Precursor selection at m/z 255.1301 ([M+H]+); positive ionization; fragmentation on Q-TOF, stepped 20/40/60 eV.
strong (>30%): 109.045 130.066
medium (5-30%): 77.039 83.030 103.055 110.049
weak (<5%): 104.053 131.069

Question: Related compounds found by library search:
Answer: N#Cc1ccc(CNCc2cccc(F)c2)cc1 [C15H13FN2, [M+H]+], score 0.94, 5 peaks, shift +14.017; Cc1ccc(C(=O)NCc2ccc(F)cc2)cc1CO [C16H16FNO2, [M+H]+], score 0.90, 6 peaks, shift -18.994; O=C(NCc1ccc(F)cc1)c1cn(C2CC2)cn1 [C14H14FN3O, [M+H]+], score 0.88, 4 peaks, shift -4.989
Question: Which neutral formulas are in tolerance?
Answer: C8H22N4OS2 (-2.7 ppm), C16H15FN2 (+3.5 ppm), C8H14N8O2 (-4.5 ppm), C8H19FN4O2S (+6.1 ppm); 15 CHNOPSFCl formulas within 10 ppm
Question: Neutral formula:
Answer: C16H15FN2
Question: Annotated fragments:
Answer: 130.066 C9H8N+; 109.045 C7H6F+; 103.055 C8H7+; 77.039 C6H5+
Question: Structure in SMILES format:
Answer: CC(NCc1ccc(F)cc1)c1ccc(C#N)cc1
